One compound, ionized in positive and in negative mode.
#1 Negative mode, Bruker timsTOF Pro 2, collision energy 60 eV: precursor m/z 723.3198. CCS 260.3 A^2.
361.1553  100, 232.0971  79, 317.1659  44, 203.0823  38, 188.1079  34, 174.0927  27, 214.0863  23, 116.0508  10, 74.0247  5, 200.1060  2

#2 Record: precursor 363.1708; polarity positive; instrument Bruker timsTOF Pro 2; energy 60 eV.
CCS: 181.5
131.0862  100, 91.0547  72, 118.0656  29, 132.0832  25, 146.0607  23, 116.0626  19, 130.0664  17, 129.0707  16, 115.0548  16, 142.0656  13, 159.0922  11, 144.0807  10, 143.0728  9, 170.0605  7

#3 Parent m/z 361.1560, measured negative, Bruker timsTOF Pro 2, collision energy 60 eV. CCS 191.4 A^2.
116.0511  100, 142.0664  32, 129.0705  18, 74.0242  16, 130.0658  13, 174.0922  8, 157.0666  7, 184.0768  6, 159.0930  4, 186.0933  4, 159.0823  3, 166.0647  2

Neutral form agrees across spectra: 362.1635 from 723.3198 as [2M-H]-; 362.1635 from 363.1708 as [M+H]+; 362.1633 from 361.1560 as [M-H]-.
{"formula": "C22H22N2O3", "fragments": "from the [2M-H]- precursor, 361.1553 C22H21N2O3-; 317.1659 C21H21N2O-; 232.0971 C13H14NO3-; 203.0823 C11H11N2O2-; 188.1079 C12H14NO-", "smiles": "C1c2ccccc2CCC1C(=O)NC(Cc1c[nH]c2ccccc12)C(=O)O"}
